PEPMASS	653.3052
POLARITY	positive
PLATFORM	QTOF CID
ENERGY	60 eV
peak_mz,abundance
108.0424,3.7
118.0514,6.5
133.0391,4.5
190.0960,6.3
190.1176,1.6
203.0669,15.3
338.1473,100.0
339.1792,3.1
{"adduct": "[2M+Na]+", "neutral_mass": "315.1583", "precursor_ion": "C34H42N6NaO6+", "fragments": "338.1473 C17H21N3NaO3+; 190.0960 C8H13N3NaO+; 133.0391 C7H5N2O+", "formula": "C17H21N3O3", "rdbe": "9", "groups": "amide; benzene ring; imidazole", "smiles": "Cc1ccc(OCC(=O)NC2CCOC2c2nccn2C)cc1"}
